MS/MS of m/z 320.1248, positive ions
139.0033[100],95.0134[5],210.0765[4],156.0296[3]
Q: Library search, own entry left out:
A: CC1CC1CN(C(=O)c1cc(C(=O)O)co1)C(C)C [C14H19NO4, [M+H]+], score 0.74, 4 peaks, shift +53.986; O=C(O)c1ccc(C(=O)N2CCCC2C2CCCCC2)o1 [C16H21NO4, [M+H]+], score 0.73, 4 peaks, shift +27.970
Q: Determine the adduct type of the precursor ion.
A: [M+H]+
Q: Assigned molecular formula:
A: C15H17N3O5
Q: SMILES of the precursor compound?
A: CC(C)C(NC(=O)c1ccc(C(=O)O)o1)c1nc(C2CC2)no1
Q: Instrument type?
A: Bruker timsTOF Pro 2
Q: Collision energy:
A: 40 eV
Q: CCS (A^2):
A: 177.3
